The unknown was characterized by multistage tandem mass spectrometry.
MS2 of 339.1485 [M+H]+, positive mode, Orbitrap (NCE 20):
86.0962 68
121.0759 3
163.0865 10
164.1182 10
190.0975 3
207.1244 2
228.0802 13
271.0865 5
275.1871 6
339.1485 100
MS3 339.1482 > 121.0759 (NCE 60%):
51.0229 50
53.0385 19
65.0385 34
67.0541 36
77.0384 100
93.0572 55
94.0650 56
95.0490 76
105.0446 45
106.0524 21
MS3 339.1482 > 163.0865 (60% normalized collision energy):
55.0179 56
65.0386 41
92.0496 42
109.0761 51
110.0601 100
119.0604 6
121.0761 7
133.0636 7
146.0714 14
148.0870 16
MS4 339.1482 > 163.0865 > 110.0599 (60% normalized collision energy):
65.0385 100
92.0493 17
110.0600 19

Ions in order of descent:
C15H23N4O3S+ -(C8H14N2O3S)-> C7H9N2+
C15H23N4O3S+ -(C6H12N2O2S)-> C9H11N2O+ -(C3H3N)-> C6H8NO+
- So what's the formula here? C15H22N4O3S
- Report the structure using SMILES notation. Cc1cc2c(cc1NC(=O)NC1CCCC1)N(C)S(=O)(=O)N2C
